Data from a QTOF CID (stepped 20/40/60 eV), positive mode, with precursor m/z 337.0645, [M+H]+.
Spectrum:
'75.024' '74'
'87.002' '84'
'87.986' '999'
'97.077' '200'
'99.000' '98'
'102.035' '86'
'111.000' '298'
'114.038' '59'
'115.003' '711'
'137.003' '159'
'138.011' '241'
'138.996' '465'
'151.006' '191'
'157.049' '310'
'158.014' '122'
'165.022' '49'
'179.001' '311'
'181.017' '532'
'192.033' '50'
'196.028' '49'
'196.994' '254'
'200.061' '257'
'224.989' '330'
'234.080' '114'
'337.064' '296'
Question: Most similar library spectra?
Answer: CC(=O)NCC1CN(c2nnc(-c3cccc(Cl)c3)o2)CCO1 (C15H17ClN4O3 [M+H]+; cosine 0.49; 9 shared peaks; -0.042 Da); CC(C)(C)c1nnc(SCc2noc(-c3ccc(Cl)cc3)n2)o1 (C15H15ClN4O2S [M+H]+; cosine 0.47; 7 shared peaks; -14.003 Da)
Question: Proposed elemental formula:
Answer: C13H13ClN6OS
Question: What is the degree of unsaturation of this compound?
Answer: 10
Question: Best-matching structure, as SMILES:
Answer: CCCn1nnnc1CSc1nnc(-c2ccccc2Cl)o1
